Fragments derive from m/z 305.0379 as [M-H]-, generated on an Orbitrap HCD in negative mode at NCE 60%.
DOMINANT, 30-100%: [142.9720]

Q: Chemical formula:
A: C12H11ClN6S
Q: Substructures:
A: thioether; benzene ring; aryl chloride
Q: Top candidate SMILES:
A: Clc1ccc(SCCNc2ccc3nnnn3n2)cc1
